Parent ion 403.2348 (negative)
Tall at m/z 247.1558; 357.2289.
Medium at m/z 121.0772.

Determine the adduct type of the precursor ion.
[M+HCOO]-
Neutral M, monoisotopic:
358.2369
What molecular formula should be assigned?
C20H30N4O2
Fragment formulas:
357.2289 C20H29N4O2-; 247.1558 C13H19N4O-; 121.0772 C7H9N2-
Annotated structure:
CN(C)c1cc(CNC(=O)C2CCCN2C(=O)C2CCCCC2)ccn1
Name:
1-cyclohexanecarbonyl-N-{[2-(dimethylamino)pyridin-4-yl]methyl}pyrrolidine-2-carboxamide
Instrument:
Bruker timsTOF Pro 2
Which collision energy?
20/40/60 eV combined
CCS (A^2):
208.6
